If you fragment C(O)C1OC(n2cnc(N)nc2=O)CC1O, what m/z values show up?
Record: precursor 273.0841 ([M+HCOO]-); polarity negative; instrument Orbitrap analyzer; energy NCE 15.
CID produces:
[44.998; 82.5 | 94.041; 7.8 = C4H4N3- | 111.031; 3.8 = C3H3N4O- | 184.072; 100.0 = C7H10N3O3- | 227.078; 26.3 = C8H11N4O4-]
